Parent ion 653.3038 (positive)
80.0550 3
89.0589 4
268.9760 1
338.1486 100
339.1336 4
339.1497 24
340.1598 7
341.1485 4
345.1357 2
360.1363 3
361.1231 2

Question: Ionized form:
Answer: [2M+Na]+
Question: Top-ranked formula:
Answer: C17H21N3O3
Question: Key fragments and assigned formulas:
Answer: 338.1486 C17H21N3NaO3+
Question: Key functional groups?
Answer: carboxylic acid; amide; benzene ring; pyrazole
Question: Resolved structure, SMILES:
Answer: Cn1nc(C(C)(C)C)cc1C(=O)NCc1cccc(C(=O)O)c1
Question: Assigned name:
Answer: 3-{[(3-tert-butyl-1-methyl-1H-pyrazol-5-yl)formamido]methyl}benzoic acid
Question: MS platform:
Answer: Bruker timsTOF Pro 2
Question: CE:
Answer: stepped 20/40/60 eV
Question: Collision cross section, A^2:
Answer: 254.8
